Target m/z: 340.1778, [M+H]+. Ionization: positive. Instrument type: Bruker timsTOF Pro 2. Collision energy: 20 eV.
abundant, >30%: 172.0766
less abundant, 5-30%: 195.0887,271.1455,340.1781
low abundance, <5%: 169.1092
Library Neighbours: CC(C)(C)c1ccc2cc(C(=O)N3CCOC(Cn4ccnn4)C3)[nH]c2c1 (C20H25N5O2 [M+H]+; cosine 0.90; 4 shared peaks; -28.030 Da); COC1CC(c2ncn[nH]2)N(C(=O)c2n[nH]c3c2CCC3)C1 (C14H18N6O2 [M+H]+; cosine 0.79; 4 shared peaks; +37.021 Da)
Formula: C18H21N5O2
Fragments: 271.1455 C16H19N2O2+; 195.0887 C8H11N4O2+; 172.0766 C11H10NO+
Groups: amide, benzene ring, indole, morpholine
Smiles: Cc1ccc2[nH]c(C(=O)N3CCOC(Cn4ccnn4)C3)cc2c1C
